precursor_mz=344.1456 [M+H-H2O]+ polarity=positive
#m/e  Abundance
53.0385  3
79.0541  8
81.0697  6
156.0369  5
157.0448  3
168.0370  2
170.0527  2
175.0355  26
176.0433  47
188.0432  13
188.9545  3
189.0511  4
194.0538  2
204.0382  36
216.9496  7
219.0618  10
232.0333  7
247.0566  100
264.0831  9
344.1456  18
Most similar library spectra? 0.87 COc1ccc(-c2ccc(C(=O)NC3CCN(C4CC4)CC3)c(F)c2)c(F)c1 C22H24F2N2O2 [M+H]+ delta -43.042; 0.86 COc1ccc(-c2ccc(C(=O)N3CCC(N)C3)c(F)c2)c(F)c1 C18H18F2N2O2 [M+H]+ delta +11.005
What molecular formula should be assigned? C20H21F2NO3
Which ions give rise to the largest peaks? 247.0566 C14H9F2O2+, 204.0382 C12H6F2O+, 176.0433 C11H6F2+
Resolved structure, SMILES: COc1ccc(-c2ccc(C(=O)NCCC3(O)CCC3)c(F)c2)c(F)c1
Which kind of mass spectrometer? Orbitrap ID-X, MSn scans merged into one pseudo-MS2
Which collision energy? stepped or merged NCE 20/30/40/60
